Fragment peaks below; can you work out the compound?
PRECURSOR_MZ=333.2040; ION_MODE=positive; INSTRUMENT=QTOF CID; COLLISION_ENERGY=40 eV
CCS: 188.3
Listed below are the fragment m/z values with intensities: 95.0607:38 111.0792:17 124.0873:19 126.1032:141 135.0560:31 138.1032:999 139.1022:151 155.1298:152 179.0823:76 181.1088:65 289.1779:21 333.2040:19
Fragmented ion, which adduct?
[M+H]+
Which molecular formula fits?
C16H24N6O2
What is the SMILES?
CC1Cc2c(C(=O)NCc3cnc(N(C)C)n3C)n[nH]c2C(C)O1
